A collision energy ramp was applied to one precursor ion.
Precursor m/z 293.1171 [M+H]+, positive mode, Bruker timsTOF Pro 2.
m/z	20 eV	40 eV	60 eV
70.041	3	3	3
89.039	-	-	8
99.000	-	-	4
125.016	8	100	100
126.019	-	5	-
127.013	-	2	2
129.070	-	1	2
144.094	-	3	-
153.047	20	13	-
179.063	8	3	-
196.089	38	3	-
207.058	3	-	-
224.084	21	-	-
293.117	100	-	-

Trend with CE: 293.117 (C14H18ClN4O+) dominant early, 125.016 (C7H6Cl+) dominant late.
1. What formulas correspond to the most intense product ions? 224.084 C12H15ClNO+; 196.089 C11H15ClN+; 153.047 C9H10Cl+; 125.016 C7H6Cl+
2. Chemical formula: C14H17ClN4O
3. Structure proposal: CC(Cc1ccc(Cl)cc1)NC(=O)C(C)n1cncn1
